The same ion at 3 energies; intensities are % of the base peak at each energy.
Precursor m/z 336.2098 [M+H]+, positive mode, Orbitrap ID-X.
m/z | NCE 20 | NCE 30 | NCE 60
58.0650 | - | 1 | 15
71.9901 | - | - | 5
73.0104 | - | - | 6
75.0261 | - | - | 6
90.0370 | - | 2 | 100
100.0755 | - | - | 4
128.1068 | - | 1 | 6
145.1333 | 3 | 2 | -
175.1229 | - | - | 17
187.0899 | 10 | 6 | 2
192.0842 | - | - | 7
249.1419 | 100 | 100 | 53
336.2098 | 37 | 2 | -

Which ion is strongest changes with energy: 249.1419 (C14H21N2S+) at the low end, 90.0370 (C3H8NS+) at the high end.
{"fragments": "249.1419 C14H21N2S+, 187.0899 C8H15N2OS+, 90.0370 C3H8NS+, 58.0650 C3H8N+", "formula": "C18H29N3OS", "smiles": "CCCCc1ccc(NC(=S)NCCCN2CCOCC2)cc1", "name": "1-(4-butylphenyl)-3-[3-(morpholin-4-yl)propyl]thiourea"}
